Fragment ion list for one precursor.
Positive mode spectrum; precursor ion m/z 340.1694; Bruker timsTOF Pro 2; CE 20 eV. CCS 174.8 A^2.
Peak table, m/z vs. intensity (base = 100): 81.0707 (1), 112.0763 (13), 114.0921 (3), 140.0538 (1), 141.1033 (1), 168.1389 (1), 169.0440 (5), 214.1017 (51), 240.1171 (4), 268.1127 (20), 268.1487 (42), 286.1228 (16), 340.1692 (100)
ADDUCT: [M+H]+
NEUTRAL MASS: 339.1617
FORMULA: C16H25N3O3S
RDBE: 6
GROUPS: amide, tertiary amine, morpholine, thiazole
SMILES: CC(OCC1CC1)C(=O)N(CC1CN(C)CCO1)c1nccs1
